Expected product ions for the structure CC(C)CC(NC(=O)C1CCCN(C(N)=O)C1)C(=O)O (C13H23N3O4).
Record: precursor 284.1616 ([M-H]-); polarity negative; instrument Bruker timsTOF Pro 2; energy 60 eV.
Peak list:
82.0659;29
94.0281;9
108.0449;16
128.1063;59
130.0865;100
193.1366;7
195.1479;9
Ion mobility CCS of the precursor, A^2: 169.7
